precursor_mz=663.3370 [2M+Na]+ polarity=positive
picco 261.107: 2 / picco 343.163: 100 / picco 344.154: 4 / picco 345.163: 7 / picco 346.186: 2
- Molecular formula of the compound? C17H24N2O4
- Molecular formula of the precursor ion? C34H48N4NaO8+
- Which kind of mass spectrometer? Bruker timsTOF Pro 2
- Energy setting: 60 eV
- Collision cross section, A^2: 247.4
